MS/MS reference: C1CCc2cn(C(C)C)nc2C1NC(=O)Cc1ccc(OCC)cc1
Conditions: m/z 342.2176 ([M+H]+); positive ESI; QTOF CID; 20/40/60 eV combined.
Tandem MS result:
| m/z | rel. int. | ion |
|---|---|---|
| 163.1244 | 100 | C10H15N2+ |
| 121.0772 | 65 | C7H9N2+ |
| 342.2188 | 8 | C20H28N3O2+ |
| 94.0662 | 7 | C6H8N+ |
